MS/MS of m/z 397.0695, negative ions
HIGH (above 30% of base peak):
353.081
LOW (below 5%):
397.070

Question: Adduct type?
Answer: [M-H]-
Question: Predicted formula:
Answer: C17H19FN2O4S2
Question: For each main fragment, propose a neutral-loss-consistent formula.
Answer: 353.081 C16H18FN2O2S2-
Question: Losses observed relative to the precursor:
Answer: CO2 (carbon dioxide) to 353.081
Question: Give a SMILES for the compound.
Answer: O=C(O)C(c1ccc(F)cc1)N1CCC(NS(=O)(=O)c2cccs2)CC1
Question: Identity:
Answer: 2-(4-fluorophenyl)-2-[4-(thiophene-2-sulfonamido)piperidin-1-yl]acetic acid
Question: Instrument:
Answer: Bruker timsTOF Pro 2
Question: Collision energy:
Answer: 20 eV
Question: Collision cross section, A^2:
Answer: 185.9
